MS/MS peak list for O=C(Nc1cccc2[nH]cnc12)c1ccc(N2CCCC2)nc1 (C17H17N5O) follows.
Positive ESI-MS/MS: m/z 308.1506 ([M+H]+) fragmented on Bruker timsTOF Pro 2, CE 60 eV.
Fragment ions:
90.035 999
117.045 955
120.081 702
175.087 639
144.056 591
78.035 343
70.066 320
290.140 279
105.045 244
221.083 174
248.094 161
147.092 142
92.050 136
130.066 129
219.067 127
77.039 109
107.061 107
132.056 106
132.069 105
160.051 104
